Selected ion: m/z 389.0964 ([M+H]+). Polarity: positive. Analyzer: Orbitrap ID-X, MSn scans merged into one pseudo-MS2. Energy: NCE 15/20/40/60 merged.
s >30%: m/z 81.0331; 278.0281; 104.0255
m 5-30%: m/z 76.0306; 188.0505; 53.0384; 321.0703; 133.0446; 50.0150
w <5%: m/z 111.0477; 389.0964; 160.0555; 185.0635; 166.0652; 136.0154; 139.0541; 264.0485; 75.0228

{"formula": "C19H17FN2O4S", "fragments": "278.0281 C13H9FNO3S+; 104.0255 C7H4O+; 81.0331 C5H5O+; 76.0306 C6H4+; 53.0384 C4H5+", "groups": "amide, aniline nitrogen, sulfonamide, benzene ring, furan, aryl fluoride", "smiles": "C(=O)(c1cccc(S(=O)(=O)Nc2ccccc2F)c1)N(C)Cc1ccco1"}
